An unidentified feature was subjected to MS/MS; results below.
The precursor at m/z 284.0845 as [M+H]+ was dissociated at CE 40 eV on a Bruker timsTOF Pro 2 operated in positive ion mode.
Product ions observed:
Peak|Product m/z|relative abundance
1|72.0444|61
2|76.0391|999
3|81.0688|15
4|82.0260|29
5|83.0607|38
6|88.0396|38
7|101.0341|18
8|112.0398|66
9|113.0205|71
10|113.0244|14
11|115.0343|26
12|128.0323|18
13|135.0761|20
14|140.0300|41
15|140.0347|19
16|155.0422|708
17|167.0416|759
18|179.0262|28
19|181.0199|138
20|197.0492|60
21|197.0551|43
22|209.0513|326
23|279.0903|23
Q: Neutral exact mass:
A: 283.0768
Q: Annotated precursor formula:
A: C12H12F2N3O3+
Q: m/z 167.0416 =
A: C8H5F2N2+
Q: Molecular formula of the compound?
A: C12H11F2N3O3
Q: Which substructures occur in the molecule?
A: amide, alcohol, benzene ring, aryl fluoride
Q: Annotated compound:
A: N-{2-[3-(3,5-difluorophenyl)-1,2,4-oxadiazol-5-yl]ethyl}-2-hydroxyacetamide
Q: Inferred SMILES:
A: c1(F)cc(F)cc(-c2noc(CCNC(=O)CO)n2)c1
